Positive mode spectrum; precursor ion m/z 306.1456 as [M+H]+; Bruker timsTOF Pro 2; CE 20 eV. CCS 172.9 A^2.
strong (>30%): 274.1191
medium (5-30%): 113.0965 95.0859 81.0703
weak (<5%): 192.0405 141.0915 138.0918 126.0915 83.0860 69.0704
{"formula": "C15H19N3O4", "smiles": "C=CC(C)(CCOC)C(=O)NCc1noc(-c2ccco2)n1"}
